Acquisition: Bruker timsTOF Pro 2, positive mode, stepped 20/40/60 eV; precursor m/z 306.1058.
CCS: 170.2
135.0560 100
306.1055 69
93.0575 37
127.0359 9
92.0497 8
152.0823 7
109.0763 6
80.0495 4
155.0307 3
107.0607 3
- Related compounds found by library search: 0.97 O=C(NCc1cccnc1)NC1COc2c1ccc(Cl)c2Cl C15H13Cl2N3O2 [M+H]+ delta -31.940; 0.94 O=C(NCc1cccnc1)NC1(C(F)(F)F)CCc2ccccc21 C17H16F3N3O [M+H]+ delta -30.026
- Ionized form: [M+H]+
- Based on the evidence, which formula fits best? C15H13F2N3O2
- Write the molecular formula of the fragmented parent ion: C15H14F2N3O2+
- m/z 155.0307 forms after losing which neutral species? C7H9N3O
- Give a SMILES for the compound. c12c(F)cc(F)cc1OCC2NC(=O)NCc1cccnc1
